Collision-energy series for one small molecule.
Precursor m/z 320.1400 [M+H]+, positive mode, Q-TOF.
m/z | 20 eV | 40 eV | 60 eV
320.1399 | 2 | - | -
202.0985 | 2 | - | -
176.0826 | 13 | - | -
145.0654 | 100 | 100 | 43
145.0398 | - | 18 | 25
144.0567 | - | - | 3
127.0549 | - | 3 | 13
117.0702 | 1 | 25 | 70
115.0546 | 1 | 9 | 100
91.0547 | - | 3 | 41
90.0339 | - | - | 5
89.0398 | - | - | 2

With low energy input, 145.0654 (C10H9O+) is the prominent product ion; with high energy input, 115.0546 (C9H7+) is.
Q: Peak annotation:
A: 176.0826 C9H10N3O+, 145.0654 C10H9O+, 145.0398 C8H5N2O+, 127.0549 C10H7+, 117.0702 C9H9+, 115.0546 C9H7+, 91.0547 C7H7+
Q: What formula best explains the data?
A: C19H17N3O2
Q: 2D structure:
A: CC(c1cc2ccccc2o1)N(C)C(=O)c1n[nH]c2ccccc12
